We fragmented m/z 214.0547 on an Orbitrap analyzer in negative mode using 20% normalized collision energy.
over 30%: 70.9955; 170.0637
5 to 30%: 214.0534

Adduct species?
[M-H]-
Which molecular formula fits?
C9H13NO3S
What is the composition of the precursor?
C9H12NO3S-
Key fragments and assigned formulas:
170.0637 C8H12NOS-
Characteristic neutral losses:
CO2 (carbon dioxide) to 170.0637
SMILES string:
COC(C)(C)c1nc(C)c(C(=O)O)s1
